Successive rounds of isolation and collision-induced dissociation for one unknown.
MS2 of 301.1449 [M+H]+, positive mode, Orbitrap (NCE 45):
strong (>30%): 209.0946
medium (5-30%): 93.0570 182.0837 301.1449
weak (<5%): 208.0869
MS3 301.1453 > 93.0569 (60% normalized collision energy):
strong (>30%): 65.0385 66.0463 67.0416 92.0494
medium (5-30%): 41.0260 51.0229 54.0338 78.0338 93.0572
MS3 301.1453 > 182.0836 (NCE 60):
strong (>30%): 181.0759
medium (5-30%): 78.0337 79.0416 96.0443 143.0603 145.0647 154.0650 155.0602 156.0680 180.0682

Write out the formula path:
C19H17N4+ -(C13H10N3)-> C6H7N+
C19H17N4+ -(C7H7N2)-> C12H10N2+
State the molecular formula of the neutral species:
C19H16N4
Assigned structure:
c1(CNc2ccc(-c3cn4ccccc4n3)cc2)cccnc1
